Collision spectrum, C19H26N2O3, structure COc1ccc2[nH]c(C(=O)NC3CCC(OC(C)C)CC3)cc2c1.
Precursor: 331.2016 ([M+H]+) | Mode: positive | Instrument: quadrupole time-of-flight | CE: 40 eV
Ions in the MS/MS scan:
174.0557=100 = C10H8NO2+ / 148.0764=33 = C9H10NO+
146.0611=25 = C9H8NO+ / 133.0531=15 = C8H7NO+
81.0704=11 = C6H9+ / 119.0499=9
98.0970=4 = C6H12N+ / 79.0546=3 = C6H7+
